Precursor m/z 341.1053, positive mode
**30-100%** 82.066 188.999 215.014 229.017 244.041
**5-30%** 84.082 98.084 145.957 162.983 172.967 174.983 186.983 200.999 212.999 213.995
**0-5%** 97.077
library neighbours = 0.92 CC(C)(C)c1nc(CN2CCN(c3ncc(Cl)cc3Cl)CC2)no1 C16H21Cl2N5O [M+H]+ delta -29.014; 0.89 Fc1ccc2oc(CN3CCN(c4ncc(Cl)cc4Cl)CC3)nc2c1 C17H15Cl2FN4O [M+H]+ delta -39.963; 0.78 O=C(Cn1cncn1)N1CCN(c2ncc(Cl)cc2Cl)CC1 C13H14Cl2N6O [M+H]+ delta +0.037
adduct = [M+H]+
formula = C14H18Cl2N6
name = 1-(3,5-dichloropyridin-2-yl)-4-[2-(1-methyl-1H-1,2,3-triazol-4-yl)ethyl]piperazine
smiles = Cn1cc(CCN2CCN(c3ncc(Cl)cc3Cl)CC2)nn1
instrument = Bruker timsTOF Pro 2
collision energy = 40 eV
ccs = 180.4
